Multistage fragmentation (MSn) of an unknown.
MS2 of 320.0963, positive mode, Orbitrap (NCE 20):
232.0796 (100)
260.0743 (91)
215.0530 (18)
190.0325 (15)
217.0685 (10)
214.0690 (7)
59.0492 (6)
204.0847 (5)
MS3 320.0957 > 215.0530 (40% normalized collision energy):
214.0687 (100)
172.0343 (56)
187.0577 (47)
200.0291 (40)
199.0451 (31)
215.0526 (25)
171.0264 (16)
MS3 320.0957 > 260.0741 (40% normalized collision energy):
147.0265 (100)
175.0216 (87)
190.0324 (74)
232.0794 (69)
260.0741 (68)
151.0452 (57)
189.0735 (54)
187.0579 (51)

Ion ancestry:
C16H18NO4S+ -(C2H4O2)-> C14H14NO2S+
Note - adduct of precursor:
[M+H-H2O]+
Which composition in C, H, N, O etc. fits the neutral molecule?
C16H19NO5S
Identify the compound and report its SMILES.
CC(=O)OC(C)(C)C(=O)NCC(O)(c1ccco1)c1cccs1
